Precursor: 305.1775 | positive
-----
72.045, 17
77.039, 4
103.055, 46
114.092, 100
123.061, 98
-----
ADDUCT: [M+H]+
NEUTRAL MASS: 304.1699
CANDIDATE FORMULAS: C16H21FN4O (+0.9 ppm), C15H26ClFN2O (-5.1 ppm), C15H25FO5 (+5.3 ppm), C10H23F3N4O3 (-6.6 ppm); 18 CHNOPSFCl formulas within 10 ppm
FORMULA: C16H21FN4O
PRECURSOR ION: C16H22FN4O+
FRAGMENTS: 123.061 C8H8F+; 114.092 C6H12NO+; 77.039 C6H5+; 72.045 C3H6NO+
DIAGNOSTIC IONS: 77.039 = phenyl
RDBE: 8
SMILES: CCN(C(=O)CCCn1cncn1)C(C)c1ccc(F)cc1
NAME: N-ethyl-N-[1-(4-fluorophenyl)ethyl]-4-(1H-1,2,4-triazol-1-yl)butanamide
INSTRUMENT: Bruker timsTOF Pro 2
COLLISION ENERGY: 40 eV
CCS: 170.5
